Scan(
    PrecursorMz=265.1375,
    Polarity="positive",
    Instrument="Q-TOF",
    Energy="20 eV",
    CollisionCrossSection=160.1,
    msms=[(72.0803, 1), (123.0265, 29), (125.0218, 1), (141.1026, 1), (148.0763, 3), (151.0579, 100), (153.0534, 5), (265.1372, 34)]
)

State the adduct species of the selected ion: [M+H]+. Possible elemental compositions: C14H20N2OS (+2.2 ppm), C9H15F3N6 (-3.1 ppm), C12H25O2PS (-4.0 ppm), C16H21ClO (+8.1 ppm), C16H18F2O (-8.9 ppm); 16 CHNOPSFCl formulas within 10 ppm. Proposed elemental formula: C14H20N2OS. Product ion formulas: 151.0579 C9H11S+; 123.0265 C7H7S+. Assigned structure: Cc1ccc(SCCNC(=O)NCC2CC2)cc1.
